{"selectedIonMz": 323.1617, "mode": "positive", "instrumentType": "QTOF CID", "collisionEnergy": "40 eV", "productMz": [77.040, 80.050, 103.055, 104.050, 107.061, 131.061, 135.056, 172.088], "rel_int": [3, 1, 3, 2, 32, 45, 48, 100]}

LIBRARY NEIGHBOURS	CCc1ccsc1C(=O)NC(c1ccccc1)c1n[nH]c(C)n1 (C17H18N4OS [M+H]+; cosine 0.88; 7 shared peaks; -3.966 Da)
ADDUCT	[M+H]+
NEUTRAL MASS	322.1542
CANDIDATE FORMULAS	C17H18N6O (+0.7 ppm), C14H27FN2OS2 (-1.4 ppm), C16H28ClFOS (+3.4 ppm), C16H23ClN4O (-5.0 ppm); 38 CHNOPSFCl formulas within 10 ppm
FORMULA	C17H18N6O
PRECURSOR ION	C17H19N6O+
FRAGMENTS	172.088 C10H10N3+; 135.056 C7H7N2O+; 107.061 C6H7N2+; 77.040 C6H5+
SMILES	Cc1nc(C(NC(=O)CCc2ccncn2)c2ccccc2)n[nH]1
